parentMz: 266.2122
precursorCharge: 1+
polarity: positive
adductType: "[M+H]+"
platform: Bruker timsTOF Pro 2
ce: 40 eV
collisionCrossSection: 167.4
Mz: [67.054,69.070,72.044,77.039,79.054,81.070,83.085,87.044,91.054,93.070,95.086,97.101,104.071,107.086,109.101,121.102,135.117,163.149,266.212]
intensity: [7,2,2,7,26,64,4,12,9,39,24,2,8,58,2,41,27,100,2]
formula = C16H27NO2
smiles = COCCC(=O)NC(C)C12CC3CC(CC(C3)C1)C2
